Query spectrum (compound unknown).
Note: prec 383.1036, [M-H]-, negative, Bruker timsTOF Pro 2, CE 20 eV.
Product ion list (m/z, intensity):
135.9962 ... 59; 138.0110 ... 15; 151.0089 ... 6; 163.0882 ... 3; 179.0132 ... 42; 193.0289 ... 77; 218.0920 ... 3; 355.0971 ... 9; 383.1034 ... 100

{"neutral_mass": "384.1102", "precursor_ion": "C18H16ClN6O2-", "fragments": "193.0289 C8H6ClN4-; 179.0132 C7H4ClN4-; 163.0882 C9H11N2O-", "formula": "C18H17ClN6O2", "rdbe": "13", "groups": "amide, benzene ring, aryl chloride", "smiles": "CN(C)C(=O)c1ccc(NC(=O)Cn2nnc(-c3cccc(Cl)c3)n2)cc1"}
